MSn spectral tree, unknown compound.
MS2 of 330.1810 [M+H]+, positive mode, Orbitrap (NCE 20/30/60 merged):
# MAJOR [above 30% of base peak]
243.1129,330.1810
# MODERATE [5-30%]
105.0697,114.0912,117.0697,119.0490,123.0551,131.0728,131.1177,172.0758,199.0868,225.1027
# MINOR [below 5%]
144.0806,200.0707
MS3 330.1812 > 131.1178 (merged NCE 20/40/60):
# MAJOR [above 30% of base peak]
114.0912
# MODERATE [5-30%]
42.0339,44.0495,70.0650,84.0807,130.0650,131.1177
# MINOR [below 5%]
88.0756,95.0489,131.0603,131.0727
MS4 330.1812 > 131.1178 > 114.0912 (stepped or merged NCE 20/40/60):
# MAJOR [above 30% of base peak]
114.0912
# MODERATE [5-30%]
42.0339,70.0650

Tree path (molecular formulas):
C18H24N3O3+ -(C12H9NO2)-> C6H15N2O+ -(H3N)-> C6H12NO+
Assigned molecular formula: C18H23N3O3
Deduced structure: c1(C)ccc(-c2cc(CC(=O)NCCN3CCOCC3)no2)cc1
